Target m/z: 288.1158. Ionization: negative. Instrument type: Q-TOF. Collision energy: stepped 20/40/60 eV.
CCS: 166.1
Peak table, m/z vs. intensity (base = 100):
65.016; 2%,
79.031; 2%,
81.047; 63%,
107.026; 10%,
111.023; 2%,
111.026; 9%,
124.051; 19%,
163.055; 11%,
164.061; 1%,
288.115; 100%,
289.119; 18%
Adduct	[M-H]-
Formula	C15H16FN3O2
Smiles	O=C(Cc1ccn[nH]1)NC1CCCOc2cc(F)ccc21
